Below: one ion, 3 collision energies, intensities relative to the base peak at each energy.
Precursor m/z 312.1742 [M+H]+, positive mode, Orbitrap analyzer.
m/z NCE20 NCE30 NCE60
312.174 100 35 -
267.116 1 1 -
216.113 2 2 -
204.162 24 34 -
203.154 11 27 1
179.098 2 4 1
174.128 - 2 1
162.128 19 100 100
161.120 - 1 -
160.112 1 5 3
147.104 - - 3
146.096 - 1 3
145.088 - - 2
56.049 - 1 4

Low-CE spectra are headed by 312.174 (C15H26N3O2S+); high-CE spectra are headed by 162.128 (C11H16N+).
{"fragments": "204.162 C13H20N2+; 203.154 C13H19N2+; 162.128 C11H16N+", "formula": "C15H25N3O2S", "smiles": "O=S(=O)(N(C)C)N1CCN(c2c(C)cc(C)cc2C)CC1", "name": "4-mesityl-N,N-dimethyl-1-piperazinesulfonamide"}
